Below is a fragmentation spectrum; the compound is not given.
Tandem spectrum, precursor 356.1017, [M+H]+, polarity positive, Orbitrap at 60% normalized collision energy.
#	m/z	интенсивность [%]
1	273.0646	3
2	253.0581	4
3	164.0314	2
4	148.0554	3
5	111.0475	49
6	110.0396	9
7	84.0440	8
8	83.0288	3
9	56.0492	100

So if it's [M+H]+, the molecule itself is 356.1017 - 1.0073 = 355.0944 Da.
Elemental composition C16H13F4N3O2 (+0.1 ppm, RDBE 10), picked from 50 formulas within 5 ppm.
Here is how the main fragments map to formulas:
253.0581 C12H8F3N2O+, loss of C4H6FNO
148.0554 C9H7FN+, loss of C7H7F3N2O2
111.0475 C6H6FN+, loss of C10H8F3N2O2
110.0396 C6H5FN+, loss of C10H9F3N2O2
84.0440 C4H6NO+, loss of C12H8F4N2O
56.0492 C3H6N+, loss of C13H8F4N2O2
These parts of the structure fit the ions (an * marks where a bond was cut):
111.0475 *Nc1ccc(*)c(F)c1
110.0396 *Nc1ccc(*)c(F)c1
84.0440 *C(=O)C1(N)CC1
56.0492 *C1(N)CC1
So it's NC1(C(=O)Nc2ccc(Oc3ccc(C(F)(F)F)cn3)c(F)c2)CC1, which fits C16H13F4N3O2.
